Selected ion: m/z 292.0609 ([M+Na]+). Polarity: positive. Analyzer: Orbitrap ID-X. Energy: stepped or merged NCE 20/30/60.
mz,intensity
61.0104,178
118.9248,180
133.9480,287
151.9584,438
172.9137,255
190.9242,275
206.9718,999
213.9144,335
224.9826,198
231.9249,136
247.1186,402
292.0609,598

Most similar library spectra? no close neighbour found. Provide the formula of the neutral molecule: C12H15NO4S. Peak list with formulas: 206.9718 C7H4NaO4S+. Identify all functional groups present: carboxylic acid, sulfonamide, benzene ring, piperidine. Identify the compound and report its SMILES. O=C(O)c1ccccc1S(=O)(=O)N1CCCCC1.
